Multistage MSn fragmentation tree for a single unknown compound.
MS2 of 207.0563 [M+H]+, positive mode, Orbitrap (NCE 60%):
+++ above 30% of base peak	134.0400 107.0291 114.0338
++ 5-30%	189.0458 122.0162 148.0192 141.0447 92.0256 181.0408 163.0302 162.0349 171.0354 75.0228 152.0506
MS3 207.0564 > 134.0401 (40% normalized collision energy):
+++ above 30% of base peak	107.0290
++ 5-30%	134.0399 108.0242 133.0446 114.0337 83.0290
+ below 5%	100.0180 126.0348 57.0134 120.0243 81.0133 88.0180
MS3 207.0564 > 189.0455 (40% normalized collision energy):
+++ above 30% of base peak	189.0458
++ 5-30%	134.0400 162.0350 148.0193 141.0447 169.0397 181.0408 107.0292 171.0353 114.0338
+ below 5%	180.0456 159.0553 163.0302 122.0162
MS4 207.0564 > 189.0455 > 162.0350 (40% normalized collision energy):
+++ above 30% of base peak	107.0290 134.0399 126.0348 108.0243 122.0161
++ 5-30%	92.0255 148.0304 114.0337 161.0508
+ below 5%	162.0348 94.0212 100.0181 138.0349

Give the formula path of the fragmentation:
C10H8FN2O2+ -(H2O)-> C10H6FN2O+ -(CHN)-> C9H5FNO+
Composition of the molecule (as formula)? C10H7FN2O2
Best-matching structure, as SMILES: O=C(O)c1c(F)cccc1-n1cccn1
